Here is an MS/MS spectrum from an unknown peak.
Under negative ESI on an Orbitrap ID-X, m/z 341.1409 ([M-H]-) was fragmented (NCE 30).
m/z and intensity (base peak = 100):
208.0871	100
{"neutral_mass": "342.1481", "precursor_ion": "C21H17N4O-", "fragments": "208.0871 C13H10N3-", "formula": "C21H18N4O", "rdbe": "15", "groups": "urea, benzene ring, pyridine, imidazole", "smiles": "O=C(NCc1ccccc1)Nc1c(-c2ccccc2)nc2ccccn12", "name": "1-BENZYL-3-{2-PHENYLIMIDAZO[1,2-A]PYRIDIN-3-YL}UREA"}
